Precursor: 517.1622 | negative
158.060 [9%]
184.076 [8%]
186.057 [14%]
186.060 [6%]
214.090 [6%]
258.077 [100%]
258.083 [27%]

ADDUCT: [2M-H]-
FORMULA: C14H13NO4
PRECURSOR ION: C28H25N2O8-
FRAGMENTS: 258.077 C14H12NO4-; 186.057 C11H8NO2-; 184.076 C12H10NO-; 158.060 C10H8NO-
SMILES: O=C(O)CCc1ccc(NC(=O)c2ccoc2)cc1
INSTRUMENT: Bruker timsTOF Pro 2
COLLISION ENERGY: 40 eV
CCS: 209.5
